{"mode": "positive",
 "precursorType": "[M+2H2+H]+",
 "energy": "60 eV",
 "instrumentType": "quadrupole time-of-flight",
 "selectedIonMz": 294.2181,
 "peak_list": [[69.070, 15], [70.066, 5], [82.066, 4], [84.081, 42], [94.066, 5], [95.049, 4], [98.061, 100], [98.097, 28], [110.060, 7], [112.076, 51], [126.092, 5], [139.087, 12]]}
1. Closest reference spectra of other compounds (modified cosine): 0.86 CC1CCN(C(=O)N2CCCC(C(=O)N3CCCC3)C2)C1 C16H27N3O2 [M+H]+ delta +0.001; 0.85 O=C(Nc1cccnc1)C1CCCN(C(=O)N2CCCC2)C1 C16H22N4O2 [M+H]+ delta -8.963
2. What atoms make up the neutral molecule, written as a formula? C16H23N3O2
3. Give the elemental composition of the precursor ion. C16H28N3O2+
4. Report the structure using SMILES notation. COc1cc(CCNC(=O)C23CCCC2NCC3)ccn1
5. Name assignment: rac-(3aR,6aS)-N-[2-(2-methoxypyridin-4-yl)ethyl]-octahydrocyclopenta[b]pyrrole-3a-carboxamide
